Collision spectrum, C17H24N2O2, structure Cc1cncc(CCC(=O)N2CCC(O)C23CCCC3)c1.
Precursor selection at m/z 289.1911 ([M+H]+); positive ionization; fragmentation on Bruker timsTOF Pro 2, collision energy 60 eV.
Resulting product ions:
77.0393	20	C6H5+
79.0548	17	C6H7+
81.0704	2	C6H9+
82.0667	3	C5H8N+
91.0549	8	C7H7+
92.0500	13	C6H6N+
93.0577	11	C6H7N+
93.0705	3	C7H9+
94.0653	5	C6H8N+
95.0862	5	C7H11+
105.0575	3	C7H7N+
106.0656	22	C7H8N+
107.0732	20	C7H9N+
118.0656	3	C8H8N+
120.0811	100	C8H10N+
122.0964	2	C8H12N+
124.1124	14	C8H14N+
148.0760	28	C9H10NO+
